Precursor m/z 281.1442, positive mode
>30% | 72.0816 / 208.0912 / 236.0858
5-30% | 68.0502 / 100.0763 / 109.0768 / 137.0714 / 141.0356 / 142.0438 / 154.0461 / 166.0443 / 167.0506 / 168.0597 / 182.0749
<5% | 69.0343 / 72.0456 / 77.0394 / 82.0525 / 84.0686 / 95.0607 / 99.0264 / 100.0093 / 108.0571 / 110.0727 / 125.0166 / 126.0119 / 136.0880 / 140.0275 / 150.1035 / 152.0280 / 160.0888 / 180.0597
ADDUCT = [M+H]+
CANDIDATE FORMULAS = C18H17FN2 (-2.3 ppm), C13H20N4OS (+4.1 ppm), C12H22ClFN2O2 (+5.5 ppm); 19 CHNOPSFCl formulas within 10 ppm
FORMULA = C13H20N4OS
NEUTRAL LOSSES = C2H7N (dimethylamine or ethylamine) to 236.0858
SMILES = CC(Sc1nnc(C2CC2)n1C1CC1)C(=O)N(C)C
INSTRUMENT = Bruker timsTOF Pro 2
COLLISION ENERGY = 40 eV
